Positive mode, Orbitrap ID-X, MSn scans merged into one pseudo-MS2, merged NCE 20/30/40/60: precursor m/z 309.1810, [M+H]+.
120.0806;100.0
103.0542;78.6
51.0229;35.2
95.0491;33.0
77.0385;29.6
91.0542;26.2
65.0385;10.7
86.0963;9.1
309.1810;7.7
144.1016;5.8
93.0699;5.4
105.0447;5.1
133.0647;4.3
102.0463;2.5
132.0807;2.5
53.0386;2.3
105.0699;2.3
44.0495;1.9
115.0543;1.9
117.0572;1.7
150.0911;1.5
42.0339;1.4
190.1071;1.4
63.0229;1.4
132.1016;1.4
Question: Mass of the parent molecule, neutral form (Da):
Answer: 308.1736
Question: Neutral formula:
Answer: C16H24N2O4
Question: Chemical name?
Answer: Bestatin
Question: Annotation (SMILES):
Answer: CC(C)CC(NC(=O)C(O)C(N)Cc1ccccc1)C(=O)O
Question: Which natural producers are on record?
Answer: Streptomyces olivoreticuli, Streptomyces abikoensis
